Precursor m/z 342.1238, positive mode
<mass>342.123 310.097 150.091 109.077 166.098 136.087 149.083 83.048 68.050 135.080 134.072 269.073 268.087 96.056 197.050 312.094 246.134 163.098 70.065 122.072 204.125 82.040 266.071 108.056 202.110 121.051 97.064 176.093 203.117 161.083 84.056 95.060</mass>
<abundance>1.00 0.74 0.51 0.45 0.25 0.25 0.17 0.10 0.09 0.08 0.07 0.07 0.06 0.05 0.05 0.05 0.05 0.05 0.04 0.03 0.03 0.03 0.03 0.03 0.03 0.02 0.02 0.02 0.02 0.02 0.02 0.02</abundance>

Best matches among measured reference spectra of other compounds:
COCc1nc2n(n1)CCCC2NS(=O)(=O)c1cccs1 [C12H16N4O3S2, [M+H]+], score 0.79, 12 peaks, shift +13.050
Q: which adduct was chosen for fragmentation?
[M+H]+
Which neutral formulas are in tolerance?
C13H19N5O4S (+2.2 ppm), C12H24ClN3O4S (-3.2 ppm), C11H21F5NO3P (-4.1 ppm), C13H19F4N3OS (-5.8 ppm); 64 CHNOPSFCl formulas within 10 ppm
Assigned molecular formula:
C13H19N5O4S
Precursor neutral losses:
CH4O (methanol) to 310.097
Output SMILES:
S(=O)(=O)(NC1CCCn2nc(COC)nc21)c1c(C)noc1C
Which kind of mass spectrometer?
Bruker timsTOF Pro 2
Energy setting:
stepped 20/40/60 eV
Collision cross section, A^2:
175.3
